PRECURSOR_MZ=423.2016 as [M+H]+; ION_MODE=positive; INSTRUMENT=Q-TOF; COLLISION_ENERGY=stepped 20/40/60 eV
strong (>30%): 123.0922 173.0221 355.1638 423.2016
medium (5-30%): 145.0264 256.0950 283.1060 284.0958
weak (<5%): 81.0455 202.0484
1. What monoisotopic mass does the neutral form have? 422.1930
2. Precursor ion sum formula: C21H26F3N4O2+
3. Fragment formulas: 355.1638 C18H22F3N2O2+, 283.1060 C14H14F3N2O+, 256.0950 C13H13F3NO+, 173.0221 C8H4F3O+, 123.0922 C7H11N2+
4. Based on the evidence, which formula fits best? C21H25F3N4O2
5. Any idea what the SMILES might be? CC(CNC(=O)C1CCN(C(=O)c2ccc(C(F)(F)F)cc2)CC1)Cn1cccn1
